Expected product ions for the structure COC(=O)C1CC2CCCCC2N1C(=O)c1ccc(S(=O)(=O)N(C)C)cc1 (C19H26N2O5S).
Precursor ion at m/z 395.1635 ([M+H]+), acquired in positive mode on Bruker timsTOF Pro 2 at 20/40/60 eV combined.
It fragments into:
(92.0172, 12)
(148.0767, 93)
(212.0383, 100)
(335.1427, 58)
(395.1642, 41)
